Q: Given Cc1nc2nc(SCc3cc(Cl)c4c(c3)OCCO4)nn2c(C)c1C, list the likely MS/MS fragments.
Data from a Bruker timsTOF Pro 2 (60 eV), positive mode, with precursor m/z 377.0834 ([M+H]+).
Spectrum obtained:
peak_list <- data.frame(mz = c(157.006, 183.021, 155.026, 91.055, 165.011, 111.000, 138.995, 75.023, 102.046, 119.050, 127.031, 101.039, 137.016),
  height = c(100, 76, 32, 30, 26, 21, 14, 10, 6, 6, 6, 4, 3),
  annotation = c(NA, "C9H8ClO2+", "C8H8ClO+", "C7H7+", NA, "C6H4Cl+", NA, "C6H3+", "C8H6+", "C8H7O+", "C7H8Cl+", "C8H5+", "C8H6Cl+"))
